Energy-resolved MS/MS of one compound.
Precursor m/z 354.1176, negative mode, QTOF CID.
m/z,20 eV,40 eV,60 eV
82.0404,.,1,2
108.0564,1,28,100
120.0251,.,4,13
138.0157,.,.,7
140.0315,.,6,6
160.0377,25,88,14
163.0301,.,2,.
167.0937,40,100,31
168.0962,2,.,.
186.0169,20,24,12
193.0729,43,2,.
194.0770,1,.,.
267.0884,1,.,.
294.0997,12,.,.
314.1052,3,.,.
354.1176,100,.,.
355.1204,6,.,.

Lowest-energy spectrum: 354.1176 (C15H15F3N5O2-) on top. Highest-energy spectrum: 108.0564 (C5H6N3-) on top.
ADDUCT: [M-H]-
FRAGMENTS: 294.0997 C15H12N5O2-, 193.0729 C8H9N4O2-, 186.0169 C8H3F3NO-, 167.0937 C7H11N4O-, 160.0377 C7H5F3N-, 120.0251 C7H3FN-, 108.0564 C5H6N3-
FORMULA: C15H16F3N5O2
SMILES: O=C(Cc1cnccc1C(F)(F)F)NCC1CCC(c2ncn[nH]2)O1
